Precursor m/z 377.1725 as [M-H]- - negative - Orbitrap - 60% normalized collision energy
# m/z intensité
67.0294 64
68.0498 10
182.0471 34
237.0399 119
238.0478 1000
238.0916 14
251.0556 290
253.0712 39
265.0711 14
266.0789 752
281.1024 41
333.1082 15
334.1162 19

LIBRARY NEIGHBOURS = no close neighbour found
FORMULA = C20H22N6O2
SMILES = CCn1nccc1C(=O)Nc1cc(-c2cc3c(OC)cccc3n2CC)[nH]n1
